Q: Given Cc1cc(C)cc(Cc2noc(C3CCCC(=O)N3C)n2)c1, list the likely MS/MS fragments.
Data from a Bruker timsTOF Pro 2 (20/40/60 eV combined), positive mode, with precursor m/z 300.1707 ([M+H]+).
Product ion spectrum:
Mass:
84.081; 91.054; 112.076; 119.086; 300.171
intensity:
138; 30; 999; 67; 22
CCS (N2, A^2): 177.1
